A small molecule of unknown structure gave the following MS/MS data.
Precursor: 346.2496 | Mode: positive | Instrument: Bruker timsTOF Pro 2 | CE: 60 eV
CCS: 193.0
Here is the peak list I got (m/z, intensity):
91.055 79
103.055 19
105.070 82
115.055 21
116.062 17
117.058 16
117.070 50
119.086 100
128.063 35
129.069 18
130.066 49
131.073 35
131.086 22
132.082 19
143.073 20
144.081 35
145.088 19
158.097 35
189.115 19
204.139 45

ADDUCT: [M+H]+
FRAGMENTS: 119.086 C9H11+, 105.070 C8H9+, 91.055 C7H7+
FORMULA: C20H31N3O2
RDBE: 7
GROUPS: amide, secondary amine, tertiary amine, benzene ring, morpholine
SMILES: Cc1ccc(C(CN2CCOCC2)NCC(=O)NC2CCCC2)cc1
